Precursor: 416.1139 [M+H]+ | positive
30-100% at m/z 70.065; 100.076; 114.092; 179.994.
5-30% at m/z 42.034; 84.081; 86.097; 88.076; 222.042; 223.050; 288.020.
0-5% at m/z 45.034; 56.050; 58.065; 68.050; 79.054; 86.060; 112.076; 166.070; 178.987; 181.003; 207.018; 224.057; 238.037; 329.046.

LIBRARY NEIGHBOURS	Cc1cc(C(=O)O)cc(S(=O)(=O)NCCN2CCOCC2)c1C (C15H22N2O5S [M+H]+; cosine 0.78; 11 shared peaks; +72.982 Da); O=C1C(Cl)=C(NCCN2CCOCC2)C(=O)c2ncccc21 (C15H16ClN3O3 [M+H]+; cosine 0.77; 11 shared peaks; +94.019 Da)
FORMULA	C17H25N3O3S3
PRECURSOR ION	C17H26N3O3S3+
FRAGMENTS	222.042 C11H12NS2+; 179.994 C8H6NS2+; 114.092 C6H12NO+; 100.076 C5H10NO+; 88.076 C4H10NO+; 84.081 C5H10N+; 70.065 C4H8N+; 42.034 C2H4N+
DIAGNOSTIC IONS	100.076 = methylene-morpholinium
NAME	4-[4-(2-METHYLPROPYL)-1,3-THIAZOL-2-YL]-N-[2-(MORPHOLIN-4-YL)ETHYL]THIOPHENE-2-SULFONAMIDE
SMILES	CC(C)Cc1csc(-c2csc(S(=O)(=O)NCCN3CCOCC3)c2)n1
INSTRUMENT	Orbitrap ID-X
COLLISION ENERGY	60% (normalized)
